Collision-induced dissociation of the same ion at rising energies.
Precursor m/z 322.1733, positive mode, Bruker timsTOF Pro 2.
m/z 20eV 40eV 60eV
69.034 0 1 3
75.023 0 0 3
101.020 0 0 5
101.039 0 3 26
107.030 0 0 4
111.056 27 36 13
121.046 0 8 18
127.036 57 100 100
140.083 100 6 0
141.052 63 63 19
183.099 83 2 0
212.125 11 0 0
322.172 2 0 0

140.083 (C6H10N3O+) is most intense at low collision energy but is overtaken by 127.036 (C7H5F2+) at high collision energy.
Q: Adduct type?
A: [M+H]+
Q: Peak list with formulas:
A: 212.125 C12H16F2N+, 183.099 C11H13F2+, 141.052 C8H7F2+, 140.083 C6H10N3O+, 127.036 C7H5F2+, 111.056 C5H7N2O+
Q: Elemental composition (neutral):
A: C17H21F2N3O
Q: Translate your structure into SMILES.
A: CC(C)(C)C(NCc1nnc(C2CC2)o1)c1ccc(F)cc1F
